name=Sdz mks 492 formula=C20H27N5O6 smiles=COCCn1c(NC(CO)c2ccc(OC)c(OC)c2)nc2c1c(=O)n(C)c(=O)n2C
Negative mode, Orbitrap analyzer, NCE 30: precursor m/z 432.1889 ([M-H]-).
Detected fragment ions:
MZ  Rel. Int.  label
370.1502  999  C18H20N5O4-
179.0571  786  C7H7N4O2-
237.0986  341  C10H13N4O3-
207.0882  339  C9H11N4O2-
205.0724  214  C9H9N4O2-
342.1189  209  C16H16N5O4-
432.1867  167  C20H26N5O6-
193.0599  119  C7H7N5O2-
372.1291  98  C17H18N5O5-
402.1769  85  C19H24N5O5-
400.1607  77  C19H22N5O5-
344.1336  69  C16H18N5O4-
